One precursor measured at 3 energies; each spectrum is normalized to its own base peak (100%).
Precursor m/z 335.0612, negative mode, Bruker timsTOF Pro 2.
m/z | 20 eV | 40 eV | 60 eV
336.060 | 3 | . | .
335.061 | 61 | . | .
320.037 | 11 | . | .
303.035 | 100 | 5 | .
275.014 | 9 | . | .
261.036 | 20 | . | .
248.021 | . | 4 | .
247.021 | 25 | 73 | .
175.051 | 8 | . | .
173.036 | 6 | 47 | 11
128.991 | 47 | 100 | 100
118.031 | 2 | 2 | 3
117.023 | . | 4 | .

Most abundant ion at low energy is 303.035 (C15H9ClFN2O2-); at high energy it is 128.991 (C6H3ClF-).
Which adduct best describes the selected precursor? [M-H]-. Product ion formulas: 320.037 C15H10ClFN2O3-; 303.035 C15H9ClFN2O2-; 173.036 C9H5N2O2-; 128.991 C6H3ClF-. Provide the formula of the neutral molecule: C16H14ClFN2O3. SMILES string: CON(C)C(=O)c1ccc(NC(=O)c2cc(Cl)ccc2F)cc1. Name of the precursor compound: 5-chloro-2-fluoro-N-{4-[methoxy(methyl)carbamoyl]phenyl}benzamide.
